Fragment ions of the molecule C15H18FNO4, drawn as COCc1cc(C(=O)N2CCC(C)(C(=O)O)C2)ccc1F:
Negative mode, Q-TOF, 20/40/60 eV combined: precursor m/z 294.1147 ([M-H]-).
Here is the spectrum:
strong (>30%): 139.057 [C8H8FO-] 250.125 [C14H17FNO2-] 294.115 [C15H17FNO4-]
medium (5-30%): 107.031 [C7H4F-] 182.063 [C9H9FNO2-]
weak (<5%): 87.025 [C7H3-] 264.105 [C14H15FNO3-]
CCS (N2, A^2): 169.1
